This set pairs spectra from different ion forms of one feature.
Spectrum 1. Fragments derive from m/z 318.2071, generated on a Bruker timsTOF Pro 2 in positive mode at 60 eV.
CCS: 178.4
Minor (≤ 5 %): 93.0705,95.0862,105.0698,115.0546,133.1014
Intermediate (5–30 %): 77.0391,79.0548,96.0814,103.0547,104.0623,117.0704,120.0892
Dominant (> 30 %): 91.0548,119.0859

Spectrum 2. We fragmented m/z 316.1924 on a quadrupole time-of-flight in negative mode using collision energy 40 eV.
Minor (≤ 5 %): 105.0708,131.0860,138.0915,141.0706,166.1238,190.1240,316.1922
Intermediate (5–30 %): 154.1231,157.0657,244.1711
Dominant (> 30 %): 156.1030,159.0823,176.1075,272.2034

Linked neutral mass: 317.1998 from 318.2071 as [M+H]+, 317.1997 from 316.1924 as [M-H]-
FORMULA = C19H27NO3
FRAGMENTS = from the [M+H]+ precursor, 119.0859 C9H11+, 117.0704 C9H9+, 96.0814 C6H10N+, 91.0548 C7H7+, 77.0391 C6H5+
SMILES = Cc1ccc(CCC(=O)N2CCCC(CC(=O)O)CC2)c(C)c1
